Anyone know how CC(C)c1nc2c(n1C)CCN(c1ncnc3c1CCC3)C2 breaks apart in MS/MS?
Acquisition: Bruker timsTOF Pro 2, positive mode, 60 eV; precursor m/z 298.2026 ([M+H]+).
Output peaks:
65.039 5
80.050 37
82.066 2
92.050 34
94.066 9
104.050 3
107.061 46
119.061 70
121.077 30
131.061 12
133.064 9
135.092 44
136.100 35
147.092 8
148.088 100
151.124 36
CCS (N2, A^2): 176.0
